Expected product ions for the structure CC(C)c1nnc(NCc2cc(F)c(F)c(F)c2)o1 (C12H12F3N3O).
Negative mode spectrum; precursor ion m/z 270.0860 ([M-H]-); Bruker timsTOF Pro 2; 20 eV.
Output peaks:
125.0596 100
145.0259 2 C7H4F3-
154.0106 3
156.0073 11
181.0223 17
182.0300 7
184.0252 5
185.0331 98
200.0436 6 C8H5F3N3-
223.0675 3 C11H9F2N2O-
250.0805 22 C12H10F2N3O-
270.0864 36 C12H11F3N3O-
Collision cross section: 161.1
